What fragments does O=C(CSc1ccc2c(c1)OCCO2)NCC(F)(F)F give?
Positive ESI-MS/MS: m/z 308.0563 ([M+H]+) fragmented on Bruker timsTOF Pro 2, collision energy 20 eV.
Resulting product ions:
100.037:2[C2H5F3N+] 181.032:100[C9H9O2S+] 183.030:6 209.027:6[C10H9O3S+]
CCS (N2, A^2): 162.1
